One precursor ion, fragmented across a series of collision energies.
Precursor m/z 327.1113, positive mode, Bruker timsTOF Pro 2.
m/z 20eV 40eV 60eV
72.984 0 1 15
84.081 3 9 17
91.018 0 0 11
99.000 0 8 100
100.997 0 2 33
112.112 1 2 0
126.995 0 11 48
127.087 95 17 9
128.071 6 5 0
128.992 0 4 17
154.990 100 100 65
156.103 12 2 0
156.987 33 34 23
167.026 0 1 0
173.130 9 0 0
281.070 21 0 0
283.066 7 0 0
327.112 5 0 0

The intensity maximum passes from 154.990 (C7H4ClO2+) at low energy to 99.000 (C5H4Cl+) at high energy.
What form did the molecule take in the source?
[M+H]+
Annotate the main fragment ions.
281.070 C13H14ClN2O3+; 156.103 C8H14NO2+; 154.990 C7H4ClO2+; 127.087 C6H11N2O+; 126.995 C6H4ClO+; 99.000 C5H4Cl+; 91.018 C6H3O+; 84.081 C5H10N+
What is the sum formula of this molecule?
C15H19ClN2O4
Record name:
ethyl 4-(3-chloro-4-hydroxybenzamido)piperidine-1-carboxylate
Assigned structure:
CCOC(=O)N1CCC(NC(=O)c2ccc(O)c(Cl)c2)CC1
